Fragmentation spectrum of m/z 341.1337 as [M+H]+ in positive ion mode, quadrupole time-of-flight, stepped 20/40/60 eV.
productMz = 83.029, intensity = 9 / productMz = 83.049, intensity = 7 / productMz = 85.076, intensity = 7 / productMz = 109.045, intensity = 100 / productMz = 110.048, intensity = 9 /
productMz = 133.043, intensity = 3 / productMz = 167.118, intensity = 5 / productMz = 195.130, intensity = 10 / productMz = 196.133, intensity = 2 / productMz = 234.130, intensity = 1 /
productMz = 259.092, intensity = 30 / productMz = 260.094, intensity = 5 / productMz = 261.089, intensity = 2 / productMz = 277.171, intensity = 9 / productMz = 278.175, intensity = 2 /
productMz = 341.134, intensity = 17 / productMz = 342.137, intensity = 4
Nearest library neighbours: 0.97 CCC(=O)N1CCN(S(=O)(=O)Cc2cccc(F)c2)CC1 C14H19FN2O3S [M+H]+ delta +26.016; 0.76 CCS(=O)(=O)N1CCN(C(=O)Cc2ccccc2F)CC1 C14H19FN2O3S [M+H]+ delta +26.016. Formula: C16H21FN2O3S. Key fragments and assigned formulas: 259.092 C11H16FN2O2S+, 167.118 C9H15N2O+, 109.045 C7H6F+, 85.076 C4H9N2+, 83.049 C5H7O+. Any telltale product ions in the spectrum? 109.045 = fluorobenzyl. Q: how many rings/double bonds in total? 7. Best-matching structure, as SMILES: O=C(C1CCC1)N1CCN(S(=O)(=O)Cc2cccc(F)c2)CC1.
